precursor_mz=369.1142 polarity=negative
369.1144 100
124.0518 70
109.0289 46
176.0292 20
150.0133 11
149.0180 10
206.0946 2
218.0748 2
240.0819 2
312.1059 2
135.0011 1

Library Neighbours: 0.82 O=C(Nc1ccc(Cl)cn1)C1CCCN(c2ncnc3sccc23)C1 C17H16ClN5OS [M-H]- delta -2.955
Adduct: [M-H]-
Candidate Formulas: C17H18N6O2S (+0.8 ppm), C13H21ClF2N4O4 (-1.3 ppm), C18H19N4O3P (+5.4 ppm), C15H24ClFO7 (+5.5 ppm), C17H15FN6O3 (+6.8 ppm); 121 CHNOPSFCl formulas within 10 ppm
Formula: C17H18N6O2S
Smiles: COc1cc(NC(=O)C2CCCN(c3ncnc4sccc34)C2)ncn1
Instrument: Bruker timsTOF Pro 2
Collision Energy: stepped 20/40/60 eV
Ccs: 188.2
